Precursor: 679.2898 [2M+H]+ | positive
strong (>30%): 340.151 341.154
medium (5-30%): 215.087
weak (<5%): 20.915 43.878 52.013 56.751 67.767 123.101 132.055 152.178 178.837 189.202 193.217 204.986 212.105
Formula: C16H22FN3O2S
Smiles: Cc1nn(CC(C)C)c(C)c1S(=O)(=O)N(C)c1ccccc1F
Instrument: Bruker timsTOF Pro 2
Collision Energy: 40 eV
Ccs: 244.7
